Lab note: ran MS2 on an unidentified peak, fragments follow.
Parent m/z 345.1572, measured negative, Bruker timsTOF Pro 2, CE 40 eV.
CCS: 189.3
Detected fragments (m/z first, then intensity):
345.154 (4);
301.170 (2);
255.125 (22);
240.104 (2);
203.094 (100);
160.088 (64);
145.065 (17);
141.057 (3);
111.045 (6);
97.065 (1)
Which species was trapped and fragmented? [M-H]-
Note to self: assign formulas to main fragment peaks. 255.125 C14H15N4O-, 203.094 C10H11N4O-, 160.088 C9H10N3-
m/z 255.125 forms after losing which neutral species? C3H6O3
So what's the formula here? C17H22N4O4
Assigned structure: Cc1nc2c(cc1C(=O)NC1(CC(=O)O)CCOCC1)c(C)nn2C
Record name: 2-(4-{1,3,6-trimethyl-1H-pyrazolo[3,4-b]pyridine-5-amido}oxan-4-yl)acetic acid
